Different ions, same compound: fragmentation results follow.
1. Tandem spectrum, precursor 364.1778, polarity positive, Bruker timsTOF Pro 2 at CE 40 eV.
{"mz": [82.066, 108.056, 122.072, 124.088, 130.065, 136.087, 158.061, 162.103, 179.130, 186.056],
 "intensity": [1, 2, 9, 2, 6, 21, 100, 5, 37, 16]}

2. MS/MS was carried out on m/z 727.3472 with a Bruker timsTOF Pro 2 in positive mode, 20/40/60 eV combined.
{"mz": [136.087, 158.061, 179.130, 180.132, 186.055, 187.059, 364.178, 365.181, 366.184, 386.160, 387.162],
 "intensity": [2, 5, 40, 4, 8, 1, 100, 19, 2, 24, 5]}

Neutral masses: 363.1705 from 364.1778 as [M+H]+; 363.1700 from 727.3472 as [2M+H]+.
Formula: C20H21N5O2
Fragments: from the [2M+H]+ precursor, 364.178 C20H22N5O2+, 186.055 C11H8NO2+, 179.130 C9H15N4+, 158.061 C10H8NO+
Smiles: C1CN(C(=O)Cc2cc3ccccc3[nH]c2=O)CCN(c2cccnn2)C1
